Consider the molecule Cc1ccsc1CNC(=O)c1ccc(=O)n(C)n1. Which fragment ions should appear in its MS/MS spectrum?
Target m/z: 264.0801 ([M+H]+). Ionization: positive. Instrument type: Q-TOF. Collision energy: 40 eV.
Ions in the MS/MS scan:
30-100%: 111.0267 [C6H7S+]	154.0614 [C6H8N3O2+]
5-30%: 77.0385	80.0131 [C4H2NO+]
0-5%: 67.0549	78.0466	84.0444	93.0446 [C5H5N2+]	94.0291 [C5H4NO+]	113.0226	137.0349 [C6H5N2O2+]	166.0624 [C7H8N3O2+]
Collision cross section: 167.4
